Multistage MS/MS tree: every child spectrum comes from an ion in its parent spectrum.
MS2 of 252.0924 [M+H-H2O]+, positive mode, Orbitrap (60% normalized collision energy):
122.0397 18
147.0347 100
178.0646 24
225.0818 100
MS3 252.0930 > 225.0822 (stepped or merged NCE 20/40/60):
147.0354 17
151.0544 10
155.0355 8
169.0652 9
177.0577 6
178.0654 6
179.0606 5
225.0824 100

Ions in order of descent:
C15H11FN3+ -(CHN)-> C14H10FN2+
Question: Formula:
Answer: C15H12FN3O
Question: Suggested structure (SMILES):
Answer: NC1N=C(c2ccccc2)c2cccc(F)c2NC1=O
